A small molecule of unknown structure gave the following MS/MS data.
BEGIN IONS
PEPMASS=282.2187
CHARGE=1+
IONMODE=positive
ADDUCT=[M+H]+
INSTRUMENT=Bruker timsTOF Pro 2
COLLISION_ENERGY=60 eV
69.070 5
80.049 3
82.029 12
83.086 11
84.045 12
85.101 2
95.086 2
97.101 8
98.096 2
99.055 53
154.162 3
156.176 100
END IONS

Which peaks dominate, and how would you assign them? 156.176 C10H22N+; 99.055 C4H7N2O+; 97.101 C7H13+; 84.045 C4H6NO+; 83.086 C6H11+; 82.029 C4H4NO+; 80.049 C5H6N+; 69.070 C5H9+
The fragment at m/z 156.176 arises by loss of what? C5H6N2O2
MolecularFormula: C15H27N3O2
How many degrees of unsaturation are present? 4
What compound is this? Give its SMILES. CCC1(CC)CCCN(C(=O)C2(NC(N)=O)CC2)CC1
